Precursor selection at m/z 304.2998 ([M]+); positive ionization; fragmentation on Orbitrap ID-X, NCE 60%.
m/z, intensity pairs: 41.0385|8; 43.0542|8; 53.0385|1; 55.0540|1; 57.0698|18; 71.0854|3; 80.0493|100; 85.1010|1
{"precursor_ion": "C21H38N+", "formula": "C21H38N+", "groups": "pyridine; long alkyl chain", "name": "Cetylpyridinium", "smiles": "CCCCCCCCCCCCCCCC[n+]1ccccc1"}
